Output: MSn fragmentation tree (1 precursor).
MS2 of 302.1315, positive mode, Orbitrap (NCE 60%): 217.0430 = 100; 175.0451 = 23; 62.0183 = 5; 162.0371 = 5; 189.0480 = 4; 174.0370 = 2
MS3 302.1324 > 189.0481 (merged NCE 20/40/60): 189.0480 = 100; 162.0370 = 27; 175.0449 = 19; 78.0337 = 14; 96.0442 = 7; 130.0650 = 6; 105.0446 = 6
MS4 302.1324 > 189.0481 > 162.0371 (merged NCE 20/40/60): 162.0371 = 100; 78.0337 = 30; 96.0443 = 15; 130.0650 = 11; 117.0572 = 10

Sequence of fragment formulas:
C16H20N3OS+ -(C6H11NO)-> C10H9N2S+ -(CHN)-> C9H8NS+
Adduct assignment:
[M+H]+
Composition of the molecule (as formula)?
C16H19N3OS
Report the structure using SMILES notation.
O=C(NCc1ccnc(-c2ccsc2)c1)NC1CCCC1
